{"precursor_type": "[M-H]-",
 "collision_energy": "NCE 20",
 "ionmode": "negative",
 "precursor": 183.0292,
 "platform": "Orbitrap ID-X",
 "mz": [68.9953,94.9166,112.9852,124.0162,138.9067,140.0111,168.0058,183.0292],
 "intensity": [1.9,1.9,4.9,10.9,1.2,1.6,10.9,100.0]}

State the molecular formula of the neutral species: C8H8O5
Assign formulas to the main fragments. 168.0058 C7H4O5-; 124.0162 C6H4O3-
Structural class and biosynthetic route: Shikimates and Phenylpropanoids > Phenolic acids (C6-C1)
Candidate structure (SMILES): COC(=O)c1cc(O)c(O)c(O)c1
Proposed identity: Methyl gallate
